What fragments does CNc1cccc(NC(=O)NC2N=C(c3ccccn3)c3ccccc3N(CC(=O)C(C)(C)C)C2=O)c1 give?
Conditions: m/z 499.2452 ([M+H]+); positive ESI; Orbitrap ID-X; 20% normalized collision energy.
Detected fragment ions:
230.117	0.04 [C14H16NO2+]
306.160	0.09 [C19H20N3O+]
334.155	0.45 [C20H20N3O2+]
351.182	1.00 [C20H23N4O2+]
